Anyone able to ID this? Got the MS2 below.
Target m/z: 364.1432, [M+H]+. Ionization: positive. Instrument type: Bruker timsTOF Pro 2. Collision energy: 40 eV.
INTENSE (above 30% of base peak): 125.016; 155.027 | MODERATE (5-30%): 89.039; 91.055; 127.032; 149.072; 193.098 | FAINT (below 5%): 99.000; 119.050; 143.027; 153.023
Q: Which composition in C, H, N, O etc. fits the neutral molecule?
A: C18H22ClN3O3
Q: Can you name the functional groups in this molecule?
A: amide, methoxy, benzene ring, pyrazole, aryl chloride
Q: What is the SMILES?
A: COc1cccc(Cl)c1CNC(=O)c1nn(C)c2c1CC(C)OC2C
